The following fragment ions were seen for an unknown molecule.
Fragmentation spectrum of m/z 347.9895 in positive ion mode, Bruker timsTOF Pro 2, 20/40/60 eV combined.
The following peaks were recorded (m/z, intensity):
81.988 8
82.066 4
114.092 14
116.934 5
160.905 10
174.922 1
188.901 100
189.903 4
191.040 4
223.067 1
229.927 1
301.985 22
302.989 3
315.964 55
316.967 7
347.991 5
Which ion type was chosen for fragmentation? [M+H]+. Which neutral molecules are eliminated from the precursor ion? CH4O (methanol) to 315.964; CH2O2 (formic acid (or H2O + CO)) to 301.985. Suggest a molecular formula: C12H14BrNO4S. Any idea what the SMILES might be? COCC1(C(=O)O)CCCN1C(=O)c1cc(Br)cs1.
